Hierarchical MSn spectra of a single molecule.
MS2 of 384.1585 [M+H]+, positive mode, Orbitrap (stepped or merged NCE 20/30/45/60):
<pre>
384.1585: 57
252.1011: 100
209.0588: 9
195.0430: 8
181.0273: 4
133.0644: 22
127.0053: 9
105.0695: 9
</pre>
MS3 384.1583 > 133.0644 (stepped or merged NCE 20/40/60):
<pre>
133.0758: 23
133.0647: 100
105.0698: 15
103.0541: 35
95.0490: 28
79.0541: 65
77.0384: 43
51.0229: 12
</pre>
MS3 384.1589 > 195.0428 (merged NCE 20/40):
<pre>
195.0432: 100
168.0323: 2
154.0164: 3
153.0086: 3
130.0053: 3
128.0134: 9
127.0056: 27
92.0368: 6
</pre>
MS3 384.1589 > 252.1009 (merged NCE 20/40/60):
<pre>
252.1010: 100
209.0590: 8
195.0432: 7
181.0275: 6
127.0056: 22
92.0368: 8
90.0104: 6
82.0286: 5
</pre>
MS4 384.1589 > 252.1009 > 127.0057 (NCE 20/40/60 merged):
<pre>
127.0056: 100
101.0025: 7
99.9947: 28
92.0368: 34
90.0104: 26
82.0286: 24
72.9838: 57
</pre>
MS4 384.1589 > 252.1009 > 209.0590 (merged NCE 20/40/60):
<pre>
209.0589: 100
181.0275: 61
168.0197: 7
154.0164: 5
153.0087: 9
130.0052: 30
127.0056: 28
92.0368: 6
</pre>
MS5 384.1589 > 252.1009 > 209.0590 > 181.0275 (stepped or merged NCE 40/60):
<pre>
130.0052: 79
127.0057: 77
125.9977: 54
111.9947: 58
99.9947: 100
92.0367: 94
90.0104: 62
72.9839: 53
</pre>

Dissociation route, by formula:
C20H23ClN5O+ -(C11H14ClN5)-> C9H9O+
C20H23ClN5O+ -(C12H15NO)-> C8H8ClN4+
C20H23ClN5O+ -(C9H8O)-> C11H15ClN5+ -(C2H5N)-> C9H10ClN4+ -(C2H4)-> C7H6ClN4+
{"formula": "C20H22ClN5O", "smiles": "O=C(CCc1ccccc1)N1CCCN(c2nnc3ccc(Cl)cn23)CC1", "name": "1-(4-{6-CHLORO-[1,2,4]TRIAZOLO[4,3-A]PYRIDIN-3-YL}-1,4-DIAZEPAN-1-YL)-3-PHENYLPROPAN-1-ONE"}
